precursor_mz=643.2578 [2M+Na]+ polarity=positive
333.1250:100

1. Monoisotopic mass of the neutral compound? 310.1354
2. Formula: C13H16F2N6O
3. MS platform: Bruker timsTOF Pro 2
4. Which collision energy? 40 eV
5. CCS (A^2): 238.5
